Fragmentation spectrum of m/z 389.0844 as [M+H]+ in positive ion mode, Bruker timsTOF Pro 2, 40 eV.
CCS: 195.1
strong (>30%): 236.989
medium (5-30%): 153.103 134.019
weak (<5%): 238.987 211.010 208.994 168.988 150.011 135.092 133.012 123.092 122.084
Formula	C18H17ClN4O2S
Smiles	Cn1nccc1C1OCCC1C(=O)Nc1ncc(-c2ccc(Cl)cc2)s1
